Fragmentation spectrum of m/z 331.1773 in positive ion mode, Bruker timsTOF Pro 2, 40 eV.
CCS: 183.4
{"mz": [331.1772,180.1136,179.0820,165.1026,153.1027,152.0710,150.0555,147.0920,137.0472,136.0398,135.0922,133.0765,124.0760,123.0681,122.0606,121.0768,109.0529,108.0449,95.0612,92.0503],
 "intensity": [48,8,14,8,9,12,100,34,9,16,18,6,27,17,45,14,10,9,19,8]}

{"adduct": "[M+H]+", "precursor_ion": "C17H23N4O3+", "formula": "C17H22N4O3", "groups": "amide; alcohol; methoxy; pyridine; pyrrolidine; pyrazole", "smiles": "COc1cc(C(=O)N2CC(CO)C(c3cnn(C)c3)C2)cc(C)n1"}
